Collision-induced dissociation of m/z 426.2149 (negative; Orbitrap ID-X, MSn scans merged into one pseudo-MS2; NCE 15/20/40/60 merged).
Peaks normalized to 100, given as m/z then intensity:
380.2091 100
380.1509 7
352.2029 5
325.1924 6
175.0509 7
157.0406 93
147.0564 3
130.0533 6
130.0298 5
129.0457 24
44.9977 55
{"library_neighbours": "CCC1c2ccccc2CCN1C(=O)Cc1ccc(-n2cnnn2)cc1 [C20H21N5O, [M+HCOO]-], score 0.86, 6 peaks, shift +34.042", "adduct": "[M+HCOO]-", "neutral_mass": "381.2165", "candidate_formulas": "C21H27N5O2 (+0.6 ppm), C13H31N7O4S (+2.3 ppm), C20H32ClN3O2 (-4.2 ppm); 19 CHNOPSFCl formulas within 5 ppm", "formula": "C21H27N5O2", "smiles": "CC1(C)CN(C(=O)Cc2ccc(-n3cnnn3)cc2)CC2(CC3CCC2C3)O1"}
